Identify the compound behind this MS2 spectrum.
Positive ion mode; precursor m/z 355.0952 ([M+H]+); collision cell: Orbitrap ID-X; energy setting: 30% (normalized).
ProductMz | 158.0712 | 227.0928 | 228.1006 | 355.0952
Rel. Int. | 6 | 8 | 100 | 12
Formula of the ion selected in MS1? C18H16ClN4O2+. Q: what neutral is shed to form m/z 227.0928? C6H5ClO. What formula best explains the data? C18H15ClN4O2. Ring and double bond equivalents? 13. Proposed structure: c1cc2ncn(C)c2cc1-c1noc(C(C)Oc2cccc(Cl)c2)n1. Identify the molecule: 6-{5-[1-(3-CHLOROPHENOXY)ETHYL]-1,2,4-OXADIAZOL-3-YL}-1-METHYL-1H-1,3-BENZODIAZOLE.
